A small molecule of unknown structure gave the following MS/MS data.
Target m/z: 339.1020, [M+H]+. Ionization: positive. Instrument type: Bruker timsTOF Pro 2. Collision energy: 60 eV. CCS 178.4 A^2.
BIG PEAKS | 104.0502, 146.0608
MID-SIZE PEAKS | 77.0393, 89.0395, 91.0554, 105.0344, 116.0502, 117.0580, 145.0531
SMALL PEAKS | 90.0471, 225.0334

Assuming [M+H]+, what neutral mass results? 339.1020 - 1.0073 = 338.0947 Da.
Elemental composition C15H18N2O5S (+3.2 ppm, RDBE 8), picked from 93 formulas within 10 ppm.
The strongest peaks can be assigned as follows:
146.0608 C9H8NO+, loss of C6H11NO4S
145.0531 C9H7NO+, loss of C6H12NO4S
117.0580 C8H7N+, loss of C7H12NO5S
116.0502 C8H6N+, loss of C7H13NO5S
77.0393 C6H5+, loss of C9H14N2O5S; phenyl
Solution: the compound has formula C15H18N2O5S and SMILES COC(=O)C(NS(=O)(=O)c1cnc(-c2ccccc2)o1)C(C)C.
